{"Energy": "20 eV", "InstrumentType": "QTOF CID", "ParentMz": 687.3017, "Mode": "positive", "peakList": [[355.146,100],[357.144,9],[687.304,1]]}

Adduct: [2M+Na]+
Formula: C18H24N2O2S
